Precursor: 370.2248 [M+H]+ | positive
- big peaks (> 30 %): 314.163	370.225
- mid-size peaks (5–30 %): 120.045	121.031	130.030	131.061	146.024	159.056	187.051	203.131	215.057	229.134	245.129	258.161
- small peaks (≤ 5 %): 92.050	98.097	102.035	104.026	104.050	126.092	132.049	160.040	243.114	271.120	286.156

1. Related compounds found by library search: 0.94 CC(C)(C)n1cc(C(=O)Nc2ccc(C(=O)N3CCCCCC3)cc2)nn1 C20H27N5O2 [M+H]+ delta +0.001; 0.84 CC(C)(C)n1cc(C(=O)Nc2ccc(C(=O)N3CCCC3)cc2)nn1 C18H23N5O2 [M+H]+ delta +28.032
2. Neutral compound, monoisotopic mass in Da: 369.2165
3. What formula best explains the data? C20H27N5O2
4. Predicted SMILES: CC1CCCCN1C(=O)c1ccc(NC(=O)c2cn(C(C)(C)C)nn2)cc1
5. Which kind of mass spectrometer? Bruker timsTOF Pro 2
6. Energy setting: stepped 20/40/60 eV
7. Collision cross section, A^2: 204.0
